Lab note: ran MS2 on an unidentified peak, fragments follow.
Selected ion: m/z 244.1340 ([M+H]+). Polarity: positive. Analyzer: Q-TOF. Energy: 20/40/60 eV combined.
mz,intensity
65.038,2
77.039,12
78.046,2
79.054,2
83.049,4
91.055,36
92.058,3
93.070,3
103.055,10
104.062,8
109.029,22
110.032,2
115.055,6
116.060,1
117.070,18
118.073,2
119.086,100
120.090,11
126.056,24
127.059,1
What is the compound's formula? C15H17NO2
Structure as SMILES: Cc1ccccc1C(C)NC(=O)c1ccoc1C
